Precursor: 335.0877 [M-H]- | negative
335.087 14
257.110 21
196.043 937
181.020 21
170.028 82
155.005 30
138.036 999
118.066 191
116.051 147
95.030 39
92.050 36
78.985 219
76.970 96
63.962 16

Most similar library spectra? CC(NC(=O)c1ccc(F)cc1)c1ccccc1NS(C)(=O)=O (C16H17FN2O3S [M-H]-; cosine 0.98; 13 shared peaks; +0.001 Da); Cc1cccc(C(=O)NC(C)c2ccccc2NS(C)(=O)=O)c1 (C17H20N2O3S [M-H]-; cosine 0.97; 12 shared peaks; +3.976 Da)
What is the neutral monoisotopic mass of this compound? 336.0944
From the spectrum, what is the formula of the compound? C16H17FN2O3S
Which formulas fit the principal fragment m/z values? 196.043 C9H10NO2S-; 170.028 C7H8NO2S-; 138.036 C7H5FNO-; 118.066 C8H8N-; 95.030 C6H4F-; 92.050 C6H6N-; 78.985 CH3O2S-; 76.970 CHO2S-
Functional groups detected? amide, aniline nitrogen, sulfonamide, benzene ring, aryl fluoride
Structure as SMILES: CS(=O)(=O)Nc1ccccc1C(C)NC(=O)c1cccc(F)c1
Instrument: Bruker timsTOF Pro 2
CE: 40 eV
CCS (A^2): 174.8
